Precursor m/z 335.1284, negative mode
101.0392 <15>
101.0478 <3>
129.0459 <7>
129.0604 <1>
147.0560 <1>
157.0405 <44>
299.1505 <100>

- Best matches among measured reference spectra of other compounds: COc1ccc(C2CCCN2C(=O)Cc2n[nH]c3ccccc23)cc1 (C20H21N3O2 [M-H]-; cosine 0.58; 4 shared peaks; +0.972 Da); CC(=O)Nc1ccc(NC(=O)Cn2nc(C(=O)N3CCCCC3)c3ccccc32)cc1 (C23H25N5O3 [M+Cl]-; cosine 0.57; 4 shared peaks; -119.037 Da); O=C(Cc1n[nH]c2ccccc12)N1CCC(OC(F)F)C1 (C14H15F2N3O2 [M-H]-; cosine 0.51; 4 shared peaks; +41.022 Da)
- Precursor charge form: [M+Cl]-
- Candidate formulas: C16H20N4O2 (+1.2 ppm), C11H23F3N4S (-1.8 ppm), C14H25N2O3P (-4.3 ppm), C13H26F2O3S (+6.4 ppm), C9H25N4O5P (+9.1 ppm); 26 CHNOPSFCl formulas within 10 ppm
- Predicted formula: C16H20N4O2
- Fragment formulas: 299.1505 C16H19N4O2-, 157.0405 C9H5N2O-, 129.0459 C8H5N2-
- Can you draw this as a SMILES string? NC(=O)CC1CCCN(C(=O)Cc2n[nH]c3ccccc23)C1
- Which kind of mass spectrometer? Bruker timsTOF Pro 2
- Collision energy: stepped 20/40/60 eV
- Collision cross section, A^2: 172.9
